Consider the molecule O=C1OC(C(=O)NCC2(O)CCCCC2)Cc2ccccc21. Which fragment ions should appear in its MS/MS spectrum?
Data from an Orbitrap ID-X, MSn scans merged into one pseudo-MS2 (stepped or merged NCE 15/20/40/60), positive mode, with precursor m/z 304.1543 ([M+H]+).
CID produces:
95.0855:100 286.1440:100 119.0491:69 147.0441:65 192.0656:38 67.0541:37 91.0542:25 204.0657:19 131.0491:16 55.0542:13 65.0386:10 93.0698:8 103.0542:7 109.0647:4 133.0284:3 95.0491:3 129.0335:3 112.1121:3 148.0756:2 174.0552:2
